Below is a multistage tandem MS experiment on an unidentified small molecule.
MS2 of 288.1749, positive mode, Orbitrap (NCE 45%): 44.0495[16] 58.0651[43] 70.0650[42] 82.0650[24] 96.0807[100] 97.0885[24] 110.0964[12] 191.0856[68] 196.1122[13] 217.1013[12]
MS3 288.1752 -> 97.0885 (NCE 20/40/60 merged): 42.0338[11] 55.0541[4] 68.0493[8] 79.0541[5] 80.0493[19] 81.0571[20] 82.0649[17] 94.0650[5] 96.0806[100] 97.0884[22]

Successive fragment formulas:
C21H22N+ -(C15H11)-> C6H11N+
adduct: [M+H]+
formula: C21H21N
smiles: CN1CCC(=C2c3ccccc3C=Cc3ccccc32)CC1
name: Cyproheptadine
